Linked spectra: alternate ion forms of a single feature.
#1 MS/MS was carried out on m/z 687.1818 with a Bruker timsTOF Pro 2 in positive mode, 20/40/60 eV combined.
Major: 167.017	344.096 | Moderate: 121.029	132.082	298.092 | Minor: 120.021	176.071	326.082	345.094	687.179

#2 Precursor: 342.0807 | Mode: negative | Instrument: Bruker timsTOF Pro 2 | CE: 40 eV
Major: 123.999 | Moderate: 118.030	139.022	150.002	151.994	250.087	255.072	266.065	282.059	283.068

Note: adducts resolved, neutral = 343.0873 from 687.1818 as [2M+H]+; 343.0880 from 342.0807 as [M-H]-.
{"formula": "C18H17NO4S", "fragments": "from the [M-H]- precursor, 282.059 C16H12NO2S-, 266.065 C16H12NOS-, 250.087 C16H12NO2-, 139.022 C7H7OS-, 123.999 C6H4OS-", "smiles": "CS(=O)c1ccc(C(=O)N2Cc3ccccc3CC2C(=O)O)cc1"}
